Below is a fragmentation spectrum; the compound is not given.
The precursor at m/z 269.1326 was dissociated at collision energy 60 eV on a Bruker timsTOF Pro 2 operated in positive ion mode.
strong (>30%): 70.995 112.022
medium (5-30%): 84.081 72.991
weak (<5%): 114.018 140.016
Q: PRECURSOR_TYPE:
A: [M+H]+
Q: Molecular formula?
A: C13H20N2O2S
Q: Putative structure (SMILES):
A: s1cc(CC(=O)N2CCC(OCC)CC2)nc1C
